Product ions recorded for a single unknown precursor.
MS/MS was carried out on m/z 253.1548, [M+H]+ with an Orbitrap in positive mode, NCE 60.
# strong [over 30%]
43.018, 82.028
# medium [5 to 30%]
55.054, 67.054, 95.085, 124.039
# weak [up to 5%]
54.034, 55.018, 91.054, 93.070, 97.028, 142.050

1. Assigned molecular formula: C13H20N2O3
2. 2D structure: N(CC1(CO)CCCC1)C(=O)c1c(C)noc1C
